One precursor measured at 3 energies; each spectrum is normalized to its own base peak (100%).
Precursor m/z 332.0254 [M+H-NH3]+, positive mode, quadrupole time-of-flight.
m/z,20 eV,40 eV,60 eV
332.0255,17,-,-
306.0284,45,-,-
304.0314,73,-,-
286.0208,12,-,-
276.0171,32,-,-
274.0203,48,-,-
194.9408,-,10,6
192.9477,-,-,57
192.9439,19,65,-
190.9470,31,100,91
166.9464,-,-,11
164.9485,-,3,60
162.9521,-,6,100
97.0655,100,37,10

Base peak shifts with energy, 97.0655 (C6H9O+) first, then 162.9521 (C6H2Cl2F+) at the top of the ramp.
Fragment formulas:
304.0314 C13H13Cl2FNO2+; 286.0208 C13H11Cl2FNO+; 274.0203 C12H11Cl2FNO+; 190.9470 C7H2Cl2FO+; 162.9521 C6H2Cl2F+; 97.0655 C6H9O+
Candidate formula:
C14H15Cl2FN2O3
Predicted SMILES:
NC(=O)C1(CNC(=O)c2cc(F)c(Cl)cc2Cl)CCOCC1
